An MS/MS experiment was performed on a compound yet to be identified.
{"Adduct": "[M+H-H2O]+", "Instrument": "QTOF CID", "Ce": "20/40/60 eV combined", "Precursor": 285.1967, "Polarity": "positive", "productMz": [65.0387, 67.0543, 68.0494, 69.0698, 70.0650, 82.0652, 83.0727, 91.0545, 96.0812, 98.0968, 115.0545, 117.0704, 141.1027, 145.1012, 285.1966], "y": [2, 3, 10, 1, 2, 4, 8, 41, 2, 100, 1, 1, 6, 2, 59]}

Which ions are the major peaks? 141.1027 C7H13N2O+, 98.0968 C6H12N+, 91.0545 C7H7+, 83.0727 C5H9N+, 82.0652 C5H8N+, 68.0494 C4H6N+. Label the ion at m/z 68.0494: C4H6N+. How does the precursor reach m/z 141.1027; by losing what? C11H12. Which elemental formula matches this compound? C18H26N2O2. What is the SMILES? CN(CC(O)C1CC1)C(=O)NCC1(c2ccccc2)CCC1.
